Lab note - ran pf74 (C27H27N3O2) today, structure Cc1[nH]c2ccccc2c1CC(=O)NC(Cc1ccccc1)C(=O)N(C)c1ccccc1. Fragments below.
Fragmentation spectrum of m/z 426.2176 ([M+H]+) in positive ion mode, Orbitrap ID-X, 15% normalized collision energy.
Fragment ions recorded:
strong (>30%): 291.1493 [C19H19N2O+] 319.1441 [C20H19N2O2+]
medium (5-30%): 120.0808 [C8H10N+] 144.0810 [C10H10N+]
weak (<5%): 108.0807 [C7H10N+]
